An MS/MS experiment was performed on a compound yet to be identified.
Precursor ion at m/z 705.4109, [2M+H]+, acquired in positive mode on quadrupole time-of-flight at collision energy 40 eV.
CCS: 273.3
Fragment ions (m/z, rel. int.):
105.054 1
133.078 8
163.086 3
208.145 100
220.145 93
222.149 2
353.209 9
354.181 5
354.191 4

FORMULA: C19H24N6O
SMILES: CCN1C(=O)CCC(CNc2nc(C)ccc2C#N)C1c1cnn(C)c1
